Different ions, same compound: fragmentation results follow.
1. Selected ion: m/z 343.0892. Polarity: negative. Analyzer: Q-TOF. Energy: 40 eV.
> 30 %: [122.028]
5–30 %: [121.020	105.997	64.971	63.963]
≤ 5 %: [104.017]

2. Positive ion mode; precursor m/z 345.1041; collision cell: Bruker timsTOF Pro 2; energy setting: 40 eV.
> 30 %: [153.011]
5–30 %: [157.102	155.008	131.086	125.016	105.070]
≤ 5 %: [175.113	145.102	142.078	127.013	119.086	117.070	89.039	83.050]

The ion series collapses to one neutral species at 344.0965 from 343.0892 as [M-H]-, 344.0968 from 345.1041 as [M+H]+.
{"formula": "C15H21ClN2O3S", "fragments": "from the [M-H]- precursor, 122.028 C3H8NO2S-; 121.020 C3H7NO2S-; 105.997 C2H4NO2S-; 64.971 HO2S-; 63.963 O2S-", "smiles": "Cc1ccc(C(=O)N2CCC(S(=O)(=O)NC(C)C)C2)c(Cl)c1"}
